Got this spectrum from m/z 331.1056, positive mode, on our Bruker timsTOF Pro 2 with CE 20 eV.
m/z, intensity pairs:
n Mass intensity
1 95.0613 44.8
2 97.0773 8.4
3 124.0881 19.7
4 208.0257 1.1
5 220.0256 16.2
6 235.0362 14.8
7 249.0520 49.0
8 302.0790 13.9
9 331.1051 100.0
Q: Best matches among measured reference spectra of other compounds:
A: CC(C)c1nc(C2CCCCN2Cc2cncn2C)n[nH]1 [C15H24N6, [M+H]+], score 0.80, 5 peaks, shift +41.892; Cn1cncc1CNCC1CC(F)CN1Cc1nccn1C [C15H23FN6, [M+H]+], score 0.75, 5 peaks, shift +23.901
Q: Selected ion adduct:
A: [M+H]+
Q: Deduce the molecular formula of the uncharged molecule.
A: C16H18N4S2
Q: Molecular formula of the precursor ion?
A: C16H19N4S2+
Q: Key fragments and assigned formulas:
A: 249.0520 C12H13N2S2+; 235.0362 C11H11N2S2+; 220.0256 C11H10NS2+; 124.0881 C6H10N3+; 95.0613 C5H7N2+
Q: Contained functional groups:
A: tertiary amine, thiophene, imidazole, thiazole
Q: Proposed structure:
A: C1CN(Cc2nccn2C)Cc2cc(-c3csc(C)n3)sc21
